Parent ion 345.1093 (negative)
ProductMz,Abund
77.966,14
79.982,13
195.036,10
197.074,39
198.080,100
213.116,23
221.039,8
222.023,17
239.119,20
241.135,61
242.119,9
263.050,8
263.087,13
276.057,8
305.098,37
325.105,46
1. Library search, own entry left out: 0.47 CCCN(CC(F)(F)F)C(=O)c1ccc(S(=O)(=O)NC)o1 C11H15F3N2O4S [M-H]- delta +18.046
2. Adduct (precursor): [M-H]-
3. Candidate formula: C15H20F2N2O3S
4. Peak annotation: 325.105 C15H18FN2O3S-, 305.098 C15H17N2O3S-, 276.057 C13H12N2O3S-, 263.050 C12H11N2O3S-, 222.023 C10H8NO3S-, 221.039 C10H9N2O2S-, 79.982 H2NO2S-, 77.966 NO2S-
5. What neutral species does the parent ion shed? FH (hydrogen fluoride) to 325.105
6. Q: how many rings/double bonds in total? 6
7. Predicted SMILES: CCCN(CC(F)F)C(=O)c1cc2c(c(S(N)(=O)=O)c1)CCC2
8. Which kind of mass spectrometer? Bruker timsTOF Pro 2
9. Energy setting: 40 eV
10. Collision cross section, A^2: 180.0
